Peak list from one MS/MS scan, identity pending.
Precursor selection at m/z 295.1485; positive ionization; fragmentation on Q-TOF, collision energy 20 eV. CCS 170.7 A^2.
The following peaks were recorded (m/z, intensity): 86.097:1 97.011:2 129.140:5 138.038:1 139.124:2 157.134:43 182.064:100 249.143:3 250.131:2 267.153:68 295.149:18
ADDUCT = [M+H]+
NEUTRAL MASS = 294.1402
PRECURSOR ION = C15H23N2O2S+
FRAGMENTS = 267.153 C14H23N2OS+; 182.064 C9H12NOS+; 157.134 C8H17N2O+
NEUTRAL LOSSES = CO (carbon monoxide) to 267.153
FORMULA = C15H22N2O2S
RDBE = 6
GROUPS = amide; lactam; piperazine; thiophene
SMILES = CC(C)CC1C(=O)NCCN1C(=O)CCc1ccsc1
